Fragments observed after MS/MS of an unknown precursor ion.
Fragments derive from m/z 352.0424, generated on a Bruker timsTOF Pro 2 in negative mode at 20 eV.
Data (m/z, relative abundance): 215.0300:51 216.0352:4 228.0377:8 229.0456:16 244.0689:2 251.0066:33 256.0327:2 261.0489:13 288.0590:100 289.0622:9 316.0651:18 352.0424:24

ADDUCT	[M-H]-
PRECURSOR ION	C14H9ClF2N5O2-
FRAGMENTS	316.0651 C14H8F2N5O2-
NEUTRAL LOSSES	ClH (hydrogen chloride) to 316.0651
FORMULA	C14H10ClF2N5O2
RDBE	11
SMILES	COC(=O)Cn1cc(C=C(Cl)c2nc3cc(F)c(F)cc3[nH]2)nn1
NAME	methyl 2-{4-[2-chloro-2-(5,6-difluoro-1H-1,3-benzodiazol-2-yl)ethenyl]-1H-1,2,3-triazol-1-yl}acetate
